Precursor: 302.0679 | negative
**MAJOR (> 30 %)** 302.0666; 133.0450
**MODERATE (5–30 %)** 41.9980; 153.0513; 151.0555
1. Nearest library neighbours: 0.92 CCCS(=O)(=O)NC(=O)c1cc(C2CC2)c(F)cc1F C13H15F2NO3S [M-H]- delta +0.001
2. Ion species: [M-H]-
3. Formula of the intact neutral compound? C16H17NOS2
4. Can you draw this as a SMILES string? Cc1sc(CN(C)C)c2c1C(=O)c1ccccc1CS2
5. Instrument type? Orbitrap ID-X
6. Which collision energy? stepped or merged NCE 20/45/60
